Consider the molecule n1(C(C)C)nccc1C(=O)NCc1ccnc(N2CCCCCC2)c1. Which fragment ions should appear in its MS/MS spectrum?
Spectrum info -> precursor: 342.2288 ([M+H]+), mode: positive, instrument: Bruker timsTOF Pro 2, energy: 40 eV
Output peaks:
|mz|norm. int.|
|-----|-----|
|95.025|70|
|124.087|23|
|133.077|23|
|136.087|30|
|137.072|55|
|189.139|247|
|204.150|24|
|205.157|26|
|206.166|344|
|218.104|45|
|230.104|66|
|232.145|82|
|283.156|23|
|298.167|51|
|300.183|1000|
|342.229|153|
Ion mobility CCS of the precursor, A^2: 189.2
